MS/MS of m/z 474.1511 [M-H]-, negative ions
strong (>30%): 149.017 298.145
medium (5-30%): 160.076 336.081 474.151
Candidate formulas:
C23H32ClF2NOS2 (+0.4 ppm), C16H30ClN3O11 (+3.1 ppm), C11H26F4N7O7P (+3.4 ppm), C26H25N3O4S (+3.8 ppm), C15H28ClF6N5OS (-5.0 ppm); 143 CHNOPSFCl formulas within 5 ppm
Which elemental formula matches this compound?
C26H25N3O4S
Which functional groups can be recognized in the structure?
amide, ketone, methoxy, benzene ring, thiazole
Annotated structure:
COc1ccc(C2C(C(=O)Nc3nc4ccccc4s3)=C(C)NC3=C2C(=O)CCC3)c(OC)c1
Identify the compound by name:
N-(1,3-BENZOTHIAZOL-2-YL)-4-(2,4-DIMETHOXYPHENYL)-2-METHYL-5-OXO-1,4,5,6,7,8-HEXAHYDROQUINOLINE-3-CARBOXAMIDE
Which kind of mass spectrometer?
Orbitrap ID-X
Energy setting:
20% (normalized)
